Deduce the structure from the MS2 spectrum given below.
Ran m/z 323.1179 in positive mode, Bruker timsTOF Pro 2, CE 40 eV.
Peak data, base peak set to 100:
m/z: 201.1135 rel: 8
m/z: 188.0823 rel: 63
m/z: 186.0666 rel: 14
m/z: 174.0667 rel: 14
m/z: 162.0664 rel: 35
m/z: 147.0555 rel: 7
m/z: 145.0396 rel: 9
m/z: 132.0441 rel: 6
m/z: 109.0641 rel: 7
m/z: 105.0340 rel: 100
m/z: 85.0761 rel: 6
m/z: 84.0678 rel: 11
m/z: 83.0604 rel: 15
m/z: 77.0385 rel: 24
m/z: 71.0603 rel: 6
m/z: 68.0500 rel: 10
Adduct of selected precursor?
[M+H]+
Give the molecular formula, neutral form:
C14H18N4O3S
Annotated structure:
CCS(=O)(=O)N1CCN(c2noc(-c3ccccc3)n2)CC1
Common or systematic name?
1-(ethanesulfonyl)-4-(5-phenyl-1,2,4-oxadiazol-3-yl)piperazine
